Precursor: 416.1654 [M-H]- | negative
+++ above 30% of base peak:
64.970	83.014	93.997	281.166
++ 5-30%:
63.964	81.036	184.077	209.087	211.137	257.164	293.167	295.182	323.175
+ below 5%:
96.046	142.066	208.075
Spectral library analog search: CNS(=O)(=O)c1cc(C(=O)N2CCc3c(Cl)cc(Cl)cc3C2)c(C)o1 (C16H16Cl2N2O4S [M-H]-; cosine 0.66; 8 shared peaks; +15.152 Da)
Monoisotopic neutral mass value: 417.1722
Formula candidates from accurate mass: C21H27N3O4S (+1.1 ppm), C18H25F2N3O6 (+3.7 ppm), C16H27F4N3O3S (+4.2 ppm), C22H28FN3S2 (+4.3 ppm), C23H28ClNO4 (+4.8 ppm); 124 CHNOPSFCl formulas within 10 ppm
What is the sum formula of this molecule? C21H27N3O4S
Can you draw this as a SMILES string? CNS(=O)(=O)c1cc(C(=O)N2Cc3ccccc3C3(CCN(C)CC3)C2)c(C)o1
MS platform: Bruker timsTOF Pro 2
Collision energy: 60 eV
Collision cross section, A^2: 200.2
